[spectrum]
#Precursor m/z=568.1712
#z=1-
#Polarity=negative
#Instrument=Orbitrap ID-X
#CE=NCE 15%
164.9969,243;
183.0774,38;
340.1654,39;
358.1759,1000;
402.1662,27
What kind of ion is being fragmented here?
[M-H]-
Which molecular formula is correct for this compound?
C26H27F4N3O7
Total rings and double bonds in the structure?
13
Which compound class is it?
Organic acids and derivatives > Peptidomimetics > Hybrid peptides
Functional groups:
carboxylic acid; amide; ketone; benzene ring; aryl fluoride
Molecule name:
Emricasan
Best-matching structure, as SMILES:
CC(NC(=O)C(=O)Nc1ccccc1C(C)(C)C)C(=O)NC(CC(=O)O)C(=O)COc1c(F)c(F)cc(F)c1F
